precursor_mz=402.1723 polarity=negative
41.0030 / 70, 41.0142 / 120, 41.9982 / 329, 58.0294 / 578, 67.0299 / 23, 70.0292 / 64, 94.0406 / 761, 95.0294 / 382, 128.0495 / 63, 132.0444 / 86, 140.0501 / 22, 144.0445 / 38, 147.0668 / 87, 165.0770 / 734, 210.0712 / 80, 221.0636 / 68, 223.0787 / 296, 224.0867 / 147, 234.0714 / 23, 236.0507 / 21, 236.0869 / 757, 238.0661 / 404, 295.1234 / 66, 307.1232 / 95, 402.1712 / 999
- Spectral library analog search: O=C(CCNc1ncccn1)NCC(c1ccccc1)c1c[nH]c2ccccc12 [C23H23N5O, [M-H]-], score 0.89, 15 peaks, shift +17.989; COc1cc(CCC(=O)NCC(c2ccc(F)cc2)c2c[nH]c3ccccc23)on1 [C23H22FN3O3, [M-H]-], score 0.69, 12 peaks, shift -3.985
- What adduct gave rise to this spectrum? [M-H]-
- MolecularFormula: C23H22FN5O
- Structural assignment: c1cc(C(CNC(=O)CCNc2ncccn2)c2c[nH]c3ccccc23)ccc1F
- Best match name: N-(2-(4-fluorophenyl)-2-(1H-indol-3-yl)ethyl)-3-(2-pyrimidinylamino)propanamide
- Instrument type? Orbitrap ID-X, MSn scans merged into one pseudo-MS2
- Energy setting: stepped or merged NCE 20/30/40/60
